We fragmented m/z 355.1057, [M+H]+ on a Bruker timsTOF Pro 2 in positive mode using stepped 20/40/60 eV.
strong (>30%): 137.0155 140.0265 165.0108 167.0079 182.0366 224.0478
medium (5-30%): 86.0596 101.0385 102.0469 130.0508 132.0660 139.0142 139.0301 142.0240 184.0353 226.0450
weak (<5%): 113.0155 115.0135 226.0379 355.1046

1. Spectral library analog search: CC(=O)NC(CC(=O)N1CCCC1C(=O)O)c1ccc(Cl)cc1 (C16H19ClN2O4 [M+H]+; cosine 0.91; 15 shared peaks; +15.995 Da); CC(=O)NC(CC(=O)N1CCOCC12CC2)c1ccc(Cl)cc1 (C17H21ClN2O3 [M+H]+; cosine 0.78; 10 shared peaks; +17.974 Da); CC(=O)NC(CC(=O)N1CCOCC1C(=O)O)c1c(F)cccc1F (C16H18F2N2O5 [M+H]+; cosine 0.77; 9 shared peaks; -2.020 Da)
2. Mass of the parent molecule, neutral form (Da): 354.0982
3. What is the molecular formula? C16H19ClN2O5
4. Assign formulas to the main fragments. 224.0478 C11H11ClNO2+, 165.0108 C9H6ClO+, 140.0265 C7H7ClN+
5. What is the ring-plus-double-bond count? 8
6. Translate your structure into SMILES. CC(=O)NC(CC(=O)N1CCOCC1C(=O)O)c1ccc(Cl)cc1
